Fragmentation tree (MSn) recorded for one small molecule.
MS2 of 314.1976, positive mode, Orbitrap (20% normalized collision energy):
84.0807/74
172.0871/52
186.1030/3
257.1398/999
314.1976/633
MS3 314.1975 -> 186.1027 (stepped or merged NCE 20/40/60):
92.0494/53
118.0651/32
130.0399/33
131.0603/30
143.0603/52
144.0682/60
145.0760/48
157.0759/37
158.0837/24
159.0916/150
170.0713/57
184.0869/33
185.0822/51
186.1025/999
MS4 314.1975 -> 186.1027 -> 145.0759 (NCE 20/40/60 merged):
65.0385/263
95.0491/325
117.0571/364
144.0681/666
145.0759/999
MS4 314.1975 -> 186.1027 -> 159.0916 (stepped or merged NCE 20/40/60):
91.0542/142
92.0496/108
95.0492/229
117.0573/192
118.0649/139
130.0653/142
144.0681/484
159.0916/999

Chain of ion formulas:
C17H24N5O+ -(C6H12N2O)-> C11H12N3+ -(C2H3N)-> C9H9N2+
C17H24N5O+ -(C6H12N2O)-> C11H12N3+ -(CHN)-> C10H11N2+
Determine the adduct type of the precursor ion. [M+H]+
What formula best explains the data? C17H23N5O
What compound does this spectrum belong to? 2-(4-methylpiperazin-1-yl)-3-(morpholin-4-yl)quinoxaline
Identify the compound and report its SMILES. c1cccc2nc(N3CCOCC3)c(N3CCN(C)CC3)nc12
